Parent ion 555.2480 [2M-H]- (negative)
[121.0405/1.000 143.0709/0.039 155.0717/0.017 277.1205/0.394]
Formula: C14H18N2O4
Fragments: 277.1205 C14H17N2O4-; 143.0709 C7H11O3-; 121.0405 C6H5N2O-
Groups: carboxylic acid, amide, pyridine
Smiles: O=C(NCC(C(=O)O)C1CCOCC1)c1ccncc1
Instrument: Bruker timsTOF Pro 2
Collision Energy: 60 eV
Ccs: 229.7
